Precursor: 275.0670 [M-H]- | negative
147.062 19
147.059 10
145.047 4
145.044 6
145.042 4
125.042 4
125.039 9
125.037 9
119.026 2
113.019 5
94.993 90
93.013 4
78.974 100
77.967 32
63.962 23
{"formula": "C11H14F2N2O2S", "smiles": "NS(=O)(=O)N1CCCC(c2cc(F)ccc2F)C1", "instrument": "Bruker timsTOF Pro 2", "collision_energy": "60 eV", "ccs": "158.8"}
